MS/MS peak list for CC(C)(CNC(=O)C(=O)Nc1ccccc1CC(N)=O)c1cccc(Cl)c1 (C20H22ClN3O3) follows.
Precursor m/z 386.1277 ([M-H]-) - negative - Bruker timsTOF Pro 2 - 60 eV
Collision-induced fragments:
{"mz": [106.066, 132.046, 116.051, 171.057, 141.045, 104.049], "int": [1.00, 0.58, 0.52, 0.07, 0.02, 0.02], "label": ["C7H8N-", "C8H6NO-", "C8H6N-", "C10H7N2O-", "", "C7H6N-"]}
